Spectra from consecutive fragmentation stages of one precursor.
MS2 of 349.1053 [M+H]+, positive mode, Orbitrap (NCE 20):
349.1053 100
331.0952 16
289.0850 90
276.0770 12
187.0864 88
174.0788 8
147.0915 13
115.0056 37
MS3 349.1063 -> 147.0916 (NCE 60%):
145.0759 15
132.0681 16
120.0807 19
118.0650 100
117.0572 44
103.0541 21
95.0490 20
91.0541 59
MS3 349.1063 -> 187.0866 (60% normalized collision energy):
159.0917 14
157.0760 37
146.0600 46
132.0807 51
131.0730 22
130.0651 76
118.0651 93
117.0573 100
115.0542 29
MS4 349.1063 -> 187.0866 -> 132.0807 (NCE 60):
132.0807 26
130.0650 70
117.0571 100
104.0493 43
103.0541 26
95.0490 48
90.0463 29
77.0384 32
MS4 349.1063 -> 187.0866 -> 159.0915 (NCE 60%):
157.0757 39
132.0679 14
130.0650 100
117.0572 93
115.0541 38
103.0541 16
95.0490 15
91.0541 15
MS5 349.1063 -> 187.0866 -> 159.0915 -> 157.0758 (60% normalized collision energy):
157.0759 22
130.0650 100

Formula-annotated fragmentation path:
C16H18ClN4O3+ -(C7H7ClN2O3)-> C9H11N2+
C16H18ClN4O3+ -(C5H7ClN2O2)-> C11H11N2O+ -(C2HNO)-> C9H10N+
C16H18ClN4O3+ -(C5H7ClN2O2)-> C11H11N2O+ -(CO)-> C10H11N2+ -(H2)-> C10H9N2+
1. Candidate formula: C16H17ClN4O3
2. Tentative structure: COCC(=O)N1CCc2cc(NC(=O)Cn3cc(Cl)cn3)ccc21
